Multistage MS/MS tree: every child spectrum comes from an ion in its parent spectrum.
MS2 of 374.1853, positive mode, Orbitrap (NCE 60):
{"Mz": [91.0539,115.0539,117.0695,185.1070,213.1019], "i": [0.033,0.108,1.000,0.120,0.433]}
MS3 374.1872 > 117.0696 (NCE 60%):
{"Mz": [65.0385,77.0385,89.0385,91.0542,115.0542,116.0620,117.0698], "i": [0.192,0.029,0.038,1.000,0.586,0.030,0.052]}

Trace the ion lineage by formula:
C23H24N3O2+ -(C14H15N3O2)-> C9H9+
Adduct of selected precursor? [M+H]+
Formula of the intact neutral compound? C23H23N3O2
Candidate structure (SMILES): O=C(CN1C(=O)C2CCCC2=Nc2ccccc21)NC1CCc2ccccc21
